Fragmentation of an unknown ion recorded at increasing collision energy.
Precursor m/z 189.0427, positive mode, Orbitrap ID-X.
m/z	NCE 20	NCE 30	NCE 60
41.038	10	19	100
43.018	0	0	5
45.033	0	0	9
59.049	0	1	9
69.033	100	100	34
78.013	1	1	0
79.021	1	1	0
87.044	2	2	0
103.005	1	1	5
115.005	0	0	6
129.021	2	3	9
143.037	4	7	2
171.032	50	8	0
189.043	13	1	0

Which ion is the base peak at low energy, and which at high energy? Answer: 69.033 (C4H5O+) and 41.038 (C3H5+), respectively.
{"adduct": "[M+H]+", "formula": "C7H9ClN2O2", "smiles": "CC(Cn1cc(Cl)cn1)C(=O)O"}
